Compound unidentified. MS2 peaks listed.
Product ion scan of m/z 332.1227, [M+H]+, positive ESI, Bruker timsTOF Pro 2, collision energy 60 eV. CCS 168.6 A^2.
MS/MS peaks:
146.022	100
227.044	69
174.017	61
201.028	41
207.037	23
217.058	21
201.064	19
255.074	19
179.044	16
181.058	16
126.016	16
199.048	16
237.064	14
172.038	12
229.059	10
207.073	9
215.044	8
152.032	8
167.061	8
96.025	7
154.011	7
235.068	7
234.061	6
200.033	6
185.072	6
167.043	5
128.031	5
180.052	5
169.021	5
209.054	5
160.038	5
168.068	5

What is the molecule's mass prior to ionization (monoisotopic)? 331.1144. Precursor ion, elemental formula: C14H17F3N3O3+. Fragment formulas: 255.074 C12H10F3N2O+; 227.044 C10H6F3N2O+; 217.058 C9H8F3N2O+; 201.064 C9H8F3N2+; 201.028 C8H4F3N2O+; 199.048 C9H6F3N2+; 174.017 C7H3F3NO+; 146.022 C6H3F3N+. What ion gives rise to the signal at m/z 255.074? C12H10F3N2O+. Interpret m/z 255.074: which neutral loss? C2H7NO2. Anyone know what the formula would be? C14H16F3N3O3. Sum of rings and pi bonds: 7. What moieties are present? ester; amide; methoxy; pyridine; piperidine; trifluoromethyl. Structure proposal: COC(=O)c1ccc(C(F)(F)F)nc1N1CCCC(C(N)=O)C1.
